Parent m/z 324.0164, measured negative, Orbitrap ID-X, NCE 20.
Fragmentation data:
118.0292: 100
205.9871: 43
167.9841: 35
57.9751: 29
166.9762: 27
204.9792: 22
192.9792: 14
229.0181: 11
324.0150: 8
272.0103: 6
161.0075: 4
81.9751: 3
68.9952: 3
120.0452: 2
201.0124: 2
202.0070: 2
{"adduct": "[M-H]-", "formula": "C12H6F3N5OS", "fragments": "204.9792 C5F3N4S-, 192.9792 C4F3N4S-, 118.0292 C7H4NO-, 68.9952 CF3-", "smiles": "n1nc(C(F)(F)F)n2nc(Cc3noc4ccccc34)sc12"}
